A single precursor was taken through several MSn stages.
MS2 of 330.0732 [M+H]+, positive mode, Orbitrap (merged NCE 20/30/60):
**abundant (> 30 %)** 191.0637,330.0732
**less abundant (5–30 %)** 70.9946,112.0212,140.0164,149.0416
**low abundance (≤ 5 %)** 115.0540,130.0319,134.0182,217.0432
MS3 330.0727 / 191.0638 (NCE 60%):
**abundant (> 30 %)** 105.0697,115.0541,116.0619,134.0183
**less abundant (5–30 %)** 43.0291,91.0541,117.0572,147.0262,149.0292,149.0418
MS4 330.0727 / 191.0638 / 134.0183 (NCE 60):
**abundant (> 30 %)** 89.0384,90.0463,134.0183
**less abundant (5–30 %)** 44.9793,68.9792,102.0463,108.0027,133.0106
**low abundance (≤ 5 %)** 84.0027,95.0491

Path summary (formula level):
C16H16N3OS2+, minus C6H5NOS gives C10H11N2S+
Question: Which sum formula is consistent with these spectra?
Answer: C16H15N3OS2
Question: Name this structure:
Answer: 2-(2-METHYL-1,3-THIAZOL-4-YL)-N-(5-METHYL-4-PHENYL-1,3-THIAZOL-2-YL)ACETAMIDE
Question: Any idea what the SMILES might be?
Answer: Cc1nc(CC(=O)Nc2nc(-c3ccccc3)c(C)s2)cs1
